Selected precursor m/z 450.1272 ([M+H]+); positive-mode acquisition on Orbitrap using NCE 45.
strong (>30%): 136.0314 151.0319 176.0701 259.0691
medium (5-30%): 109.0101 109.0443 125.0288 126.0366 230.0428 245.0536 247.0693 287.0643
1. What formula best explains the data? C24H20FN3O3S
2. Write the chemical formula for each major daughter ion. 259.0691 C14H12FN2S+, 176.0701 C10H10NO2+, 151.0319 C7H7N2S+
3. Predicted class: Organoheterocyclic compounds > Isoquinolines and derivatives > Isoquinolones and derivatives
4. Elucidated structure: O=C1NCCc2c(OCC(=O)N3N=C(c4cccs4)CC3c3ccc(F)cc3)cccc21
